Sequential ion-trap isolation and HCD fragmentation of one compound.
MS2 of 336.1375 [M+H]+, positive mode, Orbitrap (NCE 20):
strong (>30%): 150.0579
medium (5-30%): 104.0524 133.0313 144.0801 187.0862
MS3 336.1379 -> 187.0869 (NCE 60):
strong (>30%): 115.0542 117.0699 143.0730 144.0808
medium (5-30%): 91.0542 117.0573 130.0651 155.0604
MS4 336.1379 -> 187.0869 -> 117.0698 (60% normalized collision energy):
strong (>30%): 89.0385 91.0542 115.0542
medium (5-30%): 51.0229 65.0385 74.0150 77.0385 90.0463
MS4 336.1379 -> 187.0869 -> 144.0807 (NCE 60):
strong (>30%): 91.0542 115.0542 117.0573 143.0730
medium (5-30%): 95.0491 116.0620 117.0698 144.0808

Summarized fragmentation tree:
C16H22N3O3S+ -(C5H11NO2S)-> C11H11N2O+ -(CHNO)-> C10H10N+
- Which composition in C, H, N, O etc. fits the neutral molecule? C16H21N3O3S
- Any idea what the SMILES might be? CSCCC(NC(=O)NCCc1c[nH]c2ccccc12)C(=O)O
